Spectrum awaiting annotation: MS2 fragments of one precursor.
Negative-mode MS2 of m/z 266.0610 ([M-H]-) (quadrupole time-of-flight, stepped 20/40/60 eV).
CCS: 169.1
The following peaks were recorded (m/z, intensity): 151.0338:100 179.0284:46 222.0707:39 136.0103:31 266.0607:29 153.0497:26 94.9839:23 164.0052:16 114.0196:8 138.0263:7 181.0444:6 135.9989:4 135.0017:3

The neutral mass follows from [M-H]- as 266.0610 + 1.0073 = 267.0683 Da.
10 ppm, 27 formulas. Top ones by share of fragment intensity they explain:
C11H13N3O3S +1.9 ppm, 99%
C8H14FN3O4S -2.4 ppm, 66%
C10H15ClFNO4 +3.4 ppm, 89%
C9H15FNO5P +4.1 ppm, 81%
Assigned: C11H13N3O3S; ppm error +1.9; rings + double bonds 7.
Fragment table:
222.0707 C10H12N3OS-, loss of carbon dioxide (CO2)
179.0284 C8H7N2OS-, loss of C3H5NO2
153.0497 C7H9N2S-, loss of C4H3NO3
151.0338 C7H7N2S-, loss of C4H5NO3
136.0103 C6H4N2S-, loss of C5H8NO3
Pieces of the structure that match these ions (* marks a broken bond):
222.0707 *C(C)NC(=O)c1cc2c(C)nn(C)c2s1
179.0284 *C(=O)c1cc2c(C)nn(C)c2s1
153.0497 *c1cc2c(C)nn(C)c2s1
151.0338 *c1cc2c(C)nn(C)c2s1
Verdict: c1c(C(=O)NC(C)C(=O)O)sc2c1c(C)nn2C (formula C11H13N3O3S).
